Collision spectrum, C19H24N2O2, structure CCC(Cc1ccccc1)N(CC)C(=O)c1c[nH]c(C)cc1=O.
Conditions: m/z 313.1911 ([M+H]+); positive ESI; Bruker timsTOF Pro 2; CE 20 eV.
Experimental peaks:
91.055 8
135.056 5
136.040 11
163.087 23
181.098 100
313.192 5
CCS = 171.8
